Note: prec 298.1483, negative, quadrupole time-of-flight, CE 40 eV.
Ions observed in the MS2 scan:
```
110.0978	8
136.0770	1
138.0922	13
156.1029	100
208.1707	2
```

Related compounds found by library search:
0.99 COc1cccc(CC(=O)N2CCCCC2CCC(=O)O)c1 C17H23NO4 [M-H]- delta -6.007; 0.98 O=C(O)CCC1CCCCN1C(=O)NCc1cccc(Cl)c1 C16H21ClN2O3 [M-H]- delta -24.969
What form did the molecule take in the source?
[M-H]-
What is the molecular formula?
C15H25NO3S
Chemical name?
3-{1-[2-(thian-4-yl)acetyl]piperidin-2-yl}propanoic acid
Annotated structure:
O=C(O)CCC1CCCCN1C(=O)CC1CCSCC1
